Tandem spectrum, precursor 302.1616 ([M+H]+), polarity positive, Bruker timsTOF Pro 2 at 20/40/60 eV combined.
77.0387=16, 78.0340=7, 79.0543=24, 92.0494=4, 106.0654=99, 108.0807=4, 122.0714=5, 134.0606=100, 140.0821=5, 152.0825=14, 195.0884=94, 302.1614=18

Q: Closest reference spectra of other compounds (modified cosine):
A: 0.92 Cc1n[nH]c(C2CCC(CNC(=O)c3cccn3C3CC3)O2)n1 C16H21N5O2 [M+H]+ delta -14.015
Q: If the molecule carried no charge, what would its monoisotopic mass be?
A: 301.1539
Q: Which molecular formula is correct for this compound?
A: C15H19N5O2
Q: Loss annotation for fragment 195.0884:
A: C7H9N
Q: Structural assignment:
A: C1CC1n1cccc1C(=O)NCC1CCOC1c1ncn[nH]1
